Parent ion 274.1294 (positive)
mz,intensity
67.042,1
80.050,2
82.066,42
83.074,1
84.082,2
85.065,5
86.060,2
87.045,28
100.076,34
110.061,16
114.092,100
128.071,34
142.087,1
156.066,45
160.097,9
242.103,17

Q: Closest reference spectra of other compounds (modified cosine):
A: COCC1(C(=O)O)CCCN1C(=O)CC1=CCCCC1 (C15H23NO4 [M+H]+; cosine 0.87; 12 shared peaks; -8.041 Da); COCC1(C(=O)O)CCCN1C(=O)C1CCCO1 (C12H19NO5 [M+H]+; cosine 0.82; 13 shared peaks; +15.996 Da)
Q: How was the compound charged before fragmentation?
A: [M+H]+
Q: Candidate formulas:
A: C13H23NOS2 (+0.1 ppm), C10H19ClF3N3 (+0.6 ppm), C8H15F4N5O (+3.1 ppm), C12H19NO6 (+3.2 ppm), C7H20ClN5O4 (+6.4 ppm); 17 CHNOPSFCl formulas within 10 ppm
Q: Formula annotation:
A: C12H19NO6
Q: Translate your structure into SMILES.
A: COCC1(C(=O)O)CCCN1C(=O)C1COCCO1
Q: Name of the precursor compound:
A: 1-(1,4-dioxane-2-carbonyl)-2-(methoxymethyl)pyrrolidine-2-carboxylic acid
Q: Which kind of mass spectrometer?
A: Bruker timsTOF Pro 2
Q: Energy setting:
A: 40 eV
Q: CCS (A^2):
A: 154.3
